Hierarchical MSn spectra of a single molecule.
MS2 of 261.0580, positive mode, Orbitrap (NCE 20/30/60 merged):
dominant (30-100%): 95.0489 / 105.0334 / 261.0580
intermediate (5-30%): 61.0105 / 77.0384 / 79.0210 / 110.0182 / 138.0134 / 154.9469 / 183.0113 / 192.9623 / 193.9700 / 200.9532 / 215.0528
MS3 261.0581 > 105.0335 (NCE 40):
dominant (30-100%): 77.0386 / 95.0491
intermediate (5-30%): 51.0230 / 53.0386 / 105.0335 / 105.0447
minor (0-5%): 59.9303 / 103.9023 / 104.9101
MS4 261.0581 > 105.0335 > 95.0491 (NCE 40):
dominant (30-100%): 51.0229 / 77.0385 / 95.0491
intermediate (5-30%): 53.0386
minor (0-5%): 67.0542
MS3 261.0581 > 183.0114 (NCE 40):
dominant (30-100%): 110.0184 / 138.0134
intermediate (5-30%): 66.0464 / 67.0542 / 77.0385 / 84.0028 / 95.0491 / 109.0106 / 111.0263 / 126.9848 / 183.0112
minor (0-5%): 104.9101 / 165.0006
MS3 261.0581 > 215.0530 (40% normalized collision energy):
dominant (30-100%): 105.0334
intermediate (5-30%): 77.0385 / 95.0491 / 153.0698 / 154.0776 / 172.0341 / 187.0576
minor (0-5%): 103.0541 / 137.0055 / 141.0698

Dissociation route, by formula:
C14H13O3S+ -(C7H8O2S)-> C7H5O+
C14H13O3S+ -(C6H6)-> C8H7O3S+
C14H13O3S+ -(CH2O2)-> C13H11OS+
{"adduct": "[M+H]+", "formula": "C14H12O3S", "smiles": "CC(C(=O)O)c1ccc(C(=O)c2ccccc2)s1", "name": "tiaprofenic acid"}
